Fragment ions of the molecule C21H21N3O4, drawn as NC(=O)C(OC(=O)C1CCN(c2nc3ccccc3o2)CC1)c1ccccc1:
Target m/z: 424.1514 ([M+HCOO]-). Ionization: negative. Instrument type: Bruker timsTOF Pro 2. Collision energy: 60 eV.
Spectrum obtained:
107.0388 (94)(C6H5NO-) 132.0317 (64) 132.0339 (78)(C7H4N2O-) 133.0403 (999)(C7H5N2O-) 201.1012 (108) 244.1050 (68)
